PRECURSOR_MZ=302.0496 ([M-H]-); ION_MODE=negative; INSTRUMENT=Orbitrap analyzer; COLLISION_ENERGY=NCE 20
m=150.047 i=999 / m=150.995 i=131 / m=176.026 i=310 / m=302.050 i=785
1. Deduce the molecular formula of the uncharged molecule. C15H11ClFN3O
2. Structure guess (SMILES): O=C(Cc1cccc(Cl)c1)Nc1n[nH]c2cccc(F)c12
3. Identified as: EDJ-MED-c8e7a002-13
